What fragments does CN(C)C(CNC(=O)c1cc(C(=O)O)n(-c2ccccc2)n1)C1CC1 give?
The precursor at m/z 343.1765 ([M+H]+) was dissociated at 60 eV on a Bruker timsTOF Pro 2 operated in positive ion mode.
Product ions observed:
tall (>30%) at m/z 215.046 116.050 142.054.
medium (5-30%) at m/z 171.056 143.060 89.039 197.036 77.039 121.004 141.046.
short (<5%) at m/z 114.034 233.056 92.998 132.045 144.045 169.041.
CCS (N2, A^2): 189.8
